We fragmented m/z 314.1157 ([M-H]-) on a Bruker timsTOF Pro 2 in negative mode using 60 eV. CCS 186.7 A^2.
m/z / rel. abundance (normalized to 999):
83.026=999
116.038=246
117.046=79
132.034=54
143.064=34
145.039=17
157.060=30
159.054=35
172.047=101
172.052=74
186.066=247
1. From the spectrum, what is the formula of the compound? C16H17N3O4
2. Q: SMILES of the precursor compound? Cc1nc(-c2cccc(C(=O)N3CCCC(C(=O)O)C3)c2)no1
